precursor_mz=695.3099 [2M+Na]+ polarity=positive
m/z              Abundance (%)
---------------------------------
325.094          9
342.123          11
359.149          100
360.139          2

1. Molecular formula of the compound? C16H21FN4O3
2. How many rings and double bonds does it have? 8
3. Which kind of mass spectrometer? Bruker timsTOF Pro 2
4. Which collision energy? 20/40/60 eV combined
5. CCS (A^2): 254.8
